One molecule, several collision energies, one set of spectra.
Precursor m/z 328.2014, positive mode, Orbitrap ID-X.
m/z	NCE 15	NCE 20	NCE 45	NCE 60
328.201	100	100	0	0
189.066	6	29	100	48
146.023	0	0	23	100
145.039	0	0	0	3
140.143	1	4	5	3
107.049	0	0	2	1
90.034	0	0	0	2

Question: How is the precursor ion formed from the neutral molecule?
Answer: [M+H]+
Question: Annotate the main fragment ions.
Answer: 189.066 C10H9N2O2+
Question: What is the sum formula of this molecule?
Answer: C19H25N3O2
Question: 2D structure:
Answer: C12CCCCC1CN(c1nc3ccccc3c(=O)n1CCO)CC2
